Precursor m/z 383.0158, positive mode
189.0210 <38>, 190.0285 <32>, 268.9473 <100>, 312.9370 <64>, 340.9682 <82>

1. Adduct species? [M+H-H2O]+
2. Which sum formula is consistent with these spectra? C16H18BrClN2O3
3. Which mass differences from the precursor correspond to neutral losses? C3H6 (propene) to 340.9682
4. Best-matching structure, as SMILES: CCOC(=O)c1nc(Br)n(C(C)C)c1C(O)c1ccc(Cl)cc1
5. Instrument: Orbitrap ID-X
6. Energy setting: 30% (normalized)
